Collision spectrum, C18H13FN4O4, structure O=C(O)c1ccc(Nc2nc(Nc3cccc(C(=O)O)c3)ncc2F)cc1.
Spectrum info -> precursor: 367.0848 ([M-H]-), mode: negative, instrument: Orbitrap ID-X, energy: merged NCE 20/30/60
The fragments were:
85.020 8
110.015 2 C4HFN3-
117.045 100
133.016 2
161.035 5
203.073 52
259.097 3 C16H11N4-
279.103 45 C16H12FN4-
323.093 28 C17H12FN4O2-
367.083 60 C18H12FN4O4-
